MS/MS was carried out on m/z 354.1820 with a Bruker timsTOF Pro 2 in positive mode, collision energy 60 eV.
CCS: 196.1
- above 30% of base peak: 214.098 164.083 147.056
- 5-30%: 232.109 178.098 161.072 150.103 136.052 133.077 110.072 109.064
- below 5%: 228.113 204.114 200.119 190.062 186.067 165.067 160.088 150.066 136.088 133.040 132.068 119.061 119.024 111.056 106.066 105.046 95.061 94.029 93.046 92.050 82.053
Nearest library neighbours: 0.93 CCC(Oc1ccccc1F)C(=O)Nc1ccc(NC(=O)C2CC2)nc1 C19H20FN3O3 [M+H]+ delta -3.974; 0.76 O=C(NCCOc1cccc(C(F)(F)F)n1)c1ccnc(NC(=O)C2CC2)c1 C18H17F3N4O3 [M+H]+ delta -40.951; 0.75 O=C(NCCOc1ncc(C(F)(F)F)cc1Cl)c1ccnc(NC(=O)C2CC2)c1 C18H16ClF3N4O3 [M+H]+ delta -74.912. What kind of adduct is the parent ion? [M+H]+. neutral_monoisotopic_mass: 353.1739. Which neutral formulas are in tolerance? C17H24FN3O4 (-1.0 ppm), C20H23N3O3 (+2.2 ppm), C8H23F4N9S (+4.0 ppm), C12H28ClN7OS (-4.9 ppm); 46 CHNOPSFCl formulas within 10 ppm. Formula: C20H23N3O3. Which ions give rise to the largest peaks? 214.098 C12H12N3O+, 164.083 C8H10N3O+, 150.103 C8H12N3+, 147.056 C8H7N2O+, 110.072 C5H8N3+. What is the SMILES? CCC(Oc1ccccc1C)C(=O)Nc1ccc(NC(=O)C2CC2)nc1.
